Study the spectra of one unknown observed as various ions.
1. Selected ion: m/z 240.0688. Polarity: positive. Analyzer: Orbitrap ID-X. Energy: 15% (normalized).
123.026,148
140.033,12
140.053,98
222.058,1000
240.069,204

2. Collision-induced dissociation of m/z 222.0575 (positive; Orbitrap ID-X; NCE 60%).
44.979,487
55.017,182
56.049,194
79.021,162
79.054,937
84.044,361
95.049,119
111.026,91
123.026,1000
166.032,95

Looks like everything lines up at 239.0615 from 240.0688 as [M+H]+, 239.0608 from 222.0575 as [M+H-H2O]+ neutral.
Formula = C11H13NO3S
Fragments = from the [M+H]+ precursor, 222.058 C11H12NO2S+; 140.053 C7H10NS+; 123.026 C7H7S+
Smiles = O=C(O)CCC(=O)N1CCc2sccc2C1
Name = 4-oxo-4-{4H,5H,6H,7H-thieno[3,2-c]pyridin-5-yl}butanoic acid
